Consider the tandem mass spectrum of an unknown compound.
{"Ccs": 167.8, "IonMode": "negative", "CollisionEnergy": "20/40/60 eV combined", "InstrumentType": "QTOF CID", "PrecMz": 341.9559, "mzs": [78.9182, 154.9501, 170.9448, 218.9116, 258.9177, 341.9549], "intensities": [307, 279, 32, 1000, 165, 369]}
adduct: [M-H]-
formula: C11H10BrN3O3S
smiles: c1(S(=O)(=O)Nc2noc(C3CC3)n2)ccc(Br)cc1
